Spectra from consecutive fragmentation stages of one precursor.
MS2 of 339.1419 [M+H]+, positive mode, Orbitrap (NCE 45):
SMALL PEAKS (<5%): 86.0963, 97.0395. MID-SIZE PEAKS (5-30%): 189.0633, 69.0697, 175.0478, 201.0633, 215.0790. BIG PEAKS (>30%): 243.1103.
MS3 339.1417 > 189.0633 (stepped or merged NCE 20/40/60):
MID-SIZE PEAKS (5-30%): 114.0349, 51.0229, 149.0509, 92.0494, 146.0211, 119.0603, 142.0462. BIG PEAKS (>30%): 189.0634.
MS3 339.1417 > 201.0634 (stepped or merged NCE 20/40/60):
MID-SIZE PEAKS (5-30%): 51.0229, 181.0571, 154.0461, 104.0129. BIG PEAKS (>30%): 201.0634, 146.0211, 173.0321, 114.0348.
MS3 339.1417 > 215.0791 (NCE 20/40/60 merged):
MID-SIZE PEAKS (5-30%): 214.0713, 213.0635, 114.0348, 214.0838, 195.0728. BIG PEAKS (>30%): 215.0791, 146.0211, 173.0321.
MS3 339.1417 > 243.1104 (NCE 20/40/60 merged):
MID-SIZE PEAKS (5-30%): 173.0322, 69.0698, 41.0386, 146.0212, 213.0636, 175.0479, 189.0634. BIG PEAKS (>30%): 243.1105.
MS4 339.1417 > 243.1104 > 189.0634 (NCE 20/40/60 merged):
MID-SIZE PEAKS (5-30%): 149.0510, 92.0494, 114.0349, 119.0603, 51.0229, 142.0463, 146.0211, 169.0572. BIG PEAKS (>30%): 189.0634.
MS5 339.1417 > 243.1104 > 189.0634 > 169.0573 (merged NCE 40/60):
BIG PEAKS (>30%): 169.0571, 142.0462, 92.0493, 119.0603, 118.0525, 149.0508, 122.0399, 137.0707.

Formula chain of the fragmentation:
C16H18F3N4O+ -(C8H10N2O)-> C8H8F3N2+
C16H18F3N4O+ -(C7H10N2O)-> C9H8F3N2+
C16H18F3N4O+ -(C6H8N2O)-> C10H10F3N2+
C16H18F3N4O+ -(C4H4N2O)-> C12H14F3N2+ -(C4H6)-> C8H8F3N2+ -(FH)-> C8H7F2N2+
- So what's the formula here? C16H17F3N4O
- Structural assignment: FC(F)(F)c1cc(N2CCC(COc3cnccn3)CC2)ccn1
